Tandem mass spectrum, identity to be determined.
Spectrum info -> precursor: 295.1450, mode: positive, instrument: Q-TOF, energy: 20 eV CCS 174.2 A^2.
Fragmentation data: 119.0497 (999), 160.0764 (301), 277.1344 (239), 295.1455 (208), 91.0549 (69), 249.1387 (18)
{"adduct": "[M+H]+", "neutral_mass": "294.1368", "formula": "C18H18N2O2", "groups": "amide; lactam; benzene ring", "name": "3-methyl-N-(2-oxo-1-phenylpyrrolidin-3-yl)benzamide", "smiles": "Cc1cccc(C(=O)NC2CCN(c3ccccc3)C2=O)c1"}
